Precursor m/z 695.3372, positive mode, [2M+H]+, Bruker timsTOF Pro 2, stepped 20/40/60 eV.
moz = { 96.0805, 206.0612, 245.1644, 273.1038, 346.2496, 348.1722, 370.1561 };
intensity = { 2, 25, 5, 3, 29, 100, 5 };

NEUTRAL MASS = 347.1645
FORMULA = C18H22FN3O3
SMILES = CN1CCOC2CN(C(=O)c3cc(N4CCCC4=O)ccc3F)CC21
NAME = 1-{3-[(4aS,7aR)-4-methyl-octahydropyrrolo[3,4-b][1,4]oxazine-6-carbonyl]-4-fluorophenyl}pyrrolidin-2-one
